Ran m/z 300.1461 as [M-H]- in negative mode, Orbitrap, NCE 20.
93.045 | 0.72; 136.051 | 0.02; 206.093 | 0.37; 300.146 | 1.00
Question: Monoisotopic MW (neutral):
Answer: 301.1539
Question: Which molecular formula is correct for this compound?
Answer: C15H19N5O2
Question: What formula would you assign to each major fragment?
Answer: 206.093 C10H12N3O2-, 93.045 C5H5N2-
Question: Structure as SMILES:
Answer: Cc1nnccc1C(=O)NCC1(c2cnn(C)c2)CCCO1
